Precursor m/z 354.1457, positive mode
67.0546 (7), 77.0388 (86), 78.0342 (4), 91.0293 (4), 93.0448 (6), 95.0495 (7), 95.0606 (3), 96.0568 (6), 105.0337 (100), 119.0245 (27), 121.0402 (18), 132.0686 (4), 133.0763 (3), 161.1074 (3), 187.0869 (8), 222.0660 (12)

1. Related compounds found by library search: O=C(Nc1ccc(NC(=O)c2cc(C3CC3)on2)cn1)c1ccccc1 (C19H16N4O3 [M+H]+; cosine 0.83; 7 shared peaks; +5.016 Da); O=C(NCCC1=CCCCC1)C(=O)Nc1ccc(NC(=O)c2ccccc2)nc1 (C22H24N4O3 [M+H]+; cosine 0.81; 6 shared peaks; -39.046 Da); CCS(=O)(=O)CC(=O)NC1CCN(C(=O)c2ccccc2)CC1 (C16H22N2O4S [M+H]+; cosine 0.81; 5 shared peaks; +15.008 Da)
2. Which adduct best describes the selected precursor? [M+H]+
3. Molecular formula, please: C19H19N3O4
4. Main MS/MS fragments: 222.0660 C13H8N3O+; 187.0869 C11H11N2O+; 121.0402 C6H5N2O+; 119.0245 C6H3N2O+; 105.0337 C7H5O+; 95.0495 C6H7O+; 77.0388 C6H5+; 67.0546 C5H7+
5. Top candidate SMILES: O=C(Nc1ccc(NC(=O)C2(C(=O)O)CCCC2)cn1)c1ccccc1
6. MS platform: Bruker timsTOF Pro 2
7. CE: 60 eV
8. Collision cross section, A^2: 191.4
